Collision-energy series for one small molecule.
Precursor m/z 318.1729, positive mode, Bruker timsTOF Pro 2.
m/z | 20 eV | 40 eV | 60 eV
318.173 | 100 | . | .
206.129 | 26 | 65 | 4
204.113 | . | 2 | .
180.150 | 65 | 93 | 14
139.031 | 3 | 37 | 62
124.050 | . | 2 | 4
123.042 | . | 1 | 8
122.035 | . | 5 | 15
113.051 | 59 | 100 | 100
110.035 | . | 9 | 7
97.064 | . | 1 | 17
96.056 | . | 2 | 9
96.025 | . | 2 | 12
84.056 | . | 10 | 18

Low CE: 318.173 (C16H21FN5O+) most intense. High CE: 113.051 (C5H6FN2+) most intense.
1. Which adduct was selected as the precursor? [M+H]+
2. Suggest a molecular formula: C16H20FN5O
3. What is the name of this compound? 3-[3-(cyclohexylmethyl)-1H-pyrazol-5-yl]-1-(3-fluoropyridin-4-yl)urea
4. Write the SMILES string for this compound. n1[nH]c(NC(=O)Nc2ccncc2F)cc1CC1CCCCC1
